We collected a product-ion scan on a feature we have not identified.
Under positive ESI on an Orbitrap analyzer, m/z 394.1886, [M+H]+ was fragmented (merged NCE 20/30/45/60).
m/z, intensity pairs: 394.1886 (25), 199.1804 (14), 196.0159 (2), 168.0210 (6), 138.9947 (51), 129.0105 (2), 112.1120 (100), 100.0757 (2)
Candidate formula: C20H28ClN3O3
2D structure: O1CCN(CCC2CCN(C(=O)CNC(=O)c3cccc(Cl)c3)CC2)CC1
